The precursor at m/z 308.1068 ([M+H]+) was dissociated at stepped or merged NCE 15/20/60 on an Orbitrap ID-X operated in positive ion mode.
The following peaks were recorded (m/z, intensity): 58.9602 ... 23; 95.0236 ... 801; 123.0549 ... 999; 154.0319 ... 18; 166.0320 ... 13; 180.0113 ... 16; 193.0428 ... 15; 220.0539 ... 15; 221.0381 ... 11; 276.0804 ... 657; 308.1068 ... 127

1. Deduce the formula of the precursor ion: C14H18N3O3S+
2. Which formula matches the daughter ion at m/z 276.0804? C13H14N3O2S+
3. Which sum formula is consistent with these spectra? C14H17N3O3S
4. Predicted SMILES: CCn1cc(C(=O)Nc2sc(C)c(C)c2C(=O)OC)cn1
